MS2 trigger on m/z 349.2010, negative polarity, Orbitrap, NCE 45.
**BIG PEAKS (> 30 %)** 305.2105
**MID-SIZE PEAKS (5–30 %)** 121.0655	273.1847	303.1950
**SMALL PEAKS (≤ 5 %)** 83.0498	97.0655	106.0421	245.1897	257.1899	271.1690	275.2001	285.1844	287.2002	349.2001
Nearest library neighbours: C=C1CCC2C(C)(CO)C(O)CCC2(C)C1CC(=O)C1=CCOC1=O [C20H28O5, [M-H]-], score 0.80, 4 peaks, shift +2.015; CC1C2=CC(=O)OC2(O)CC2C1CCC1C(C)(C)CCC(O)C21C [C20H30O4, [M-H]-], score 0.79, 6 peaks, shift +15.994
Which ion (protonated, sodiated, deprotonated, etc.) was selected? [M-H]-
Formula: C20H30O5
For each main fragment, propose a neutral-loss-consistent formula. 305.2105 C19H29O3-; 303.1950 C19H27O3-; 287.2002 C19H27O2-; 273.1847 C18H25O2-; 121.0655 C8H9O-
Name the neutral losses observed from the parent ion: CO2 (carbon dioxide) to 305.2105; CH2O2 (formic acid (or H2O + CO)) to 303.1950
Chemotaxonomic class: Organoheterocyclic compounds / Naphthofurans
Top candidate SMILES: CC1C2=CC(=O)OC2(O)CC2C1C(O)CC1C(C)(CO)CCCC21C
